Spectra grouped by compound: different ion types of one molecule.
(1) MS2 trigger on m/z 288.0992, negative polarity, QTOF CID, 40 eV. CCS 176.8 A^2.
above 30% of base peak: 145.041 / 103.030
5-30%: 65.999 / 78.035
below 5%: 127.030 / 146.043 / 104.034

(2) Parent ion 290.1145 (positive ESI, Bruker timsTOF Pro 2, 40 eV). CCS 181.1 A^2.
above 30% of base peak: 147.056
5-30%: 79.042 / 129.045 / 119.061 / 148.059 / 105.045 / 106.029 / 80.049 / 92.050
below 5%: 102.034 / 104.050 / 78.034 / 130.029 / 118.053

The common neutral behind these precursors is 289.1065 from 288.0992 as [M-H]-, 289.1072 from 290.1145 as [M+H]+.
FORMULA	C14H15N3O4
FRAGMENTS	from the [M-H]- precursor, 145.041 C8H5N2O-, 127.030 C8H3N2-, 78.035 C5H4N-, 65.999 C3NO-
SMILES	CC(C)C(NC(=O)c1cc(-c2cccnc2)on1)C(=O)O
NAME	3-methyl-2-{[5-(pyridin-3-yl)-1,2-oxazol-3-yl]formamido}butanoic acid
